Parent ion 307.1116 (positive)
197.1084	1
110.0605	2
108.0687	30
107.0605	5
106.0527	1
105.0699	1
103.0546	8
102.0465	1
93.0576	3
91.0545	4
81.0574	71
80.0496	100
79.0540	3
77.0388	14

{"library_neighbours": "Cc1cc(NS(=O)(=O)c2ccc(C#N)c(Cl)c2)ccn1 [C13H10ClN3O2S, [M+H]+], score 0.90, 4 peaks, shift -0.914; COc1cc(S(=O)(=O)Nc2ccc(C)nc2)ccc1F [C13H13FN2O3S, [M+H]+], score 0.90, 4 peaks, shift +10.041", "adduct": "[M+H]+", "formula": "C15H18N2O3S", "diagnostic_ions": "91.0545 = benzyl/tropylium, 77.0388 = phenyl", "smiles": "COCCc1ccc(S(=O)(=O)Nc2ccnc(C)c2)cc1", "instrument": "Bruker timsTOF Pro 2", "collision_energy": "60 eV", "ccs": "177.0"}
